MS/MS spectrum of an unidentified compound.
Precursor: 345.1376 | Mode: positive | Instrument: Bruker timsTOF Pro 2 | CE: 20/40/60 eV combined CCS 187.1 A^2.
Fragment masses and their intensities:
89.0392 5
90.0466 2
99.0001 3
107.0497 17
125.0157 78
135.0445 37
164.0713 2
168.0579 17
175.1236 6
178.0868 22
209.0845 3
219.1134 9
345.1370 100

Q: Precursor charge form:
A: [M+H]+
Q: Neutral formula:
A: C19H21ClN2O2
Q: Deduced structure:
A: O=C(O)c1ccc(CN2CCN(Cc3ccccc3Cl)CC2)cc1
